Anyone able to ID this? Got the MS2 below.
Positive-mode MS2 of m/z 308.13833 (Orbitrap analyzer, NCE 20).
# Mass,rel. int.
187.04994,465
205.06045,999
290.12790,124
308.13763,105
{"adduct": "[M+H]+", "neutral_losses": "H2O (water) to 290.12790", "formula": "C18H17N3O2", "name": "N-(3,4-dimethylphenyl)-7-methyl-4-oxo-1,4-dihydro-1,8-naphthyridine-3-carboxamide", "smiles": "Cc1ccc2c(=O)c(C(=O)Nc3ccc(C)c(C)c3)c[nH]c2n1"}
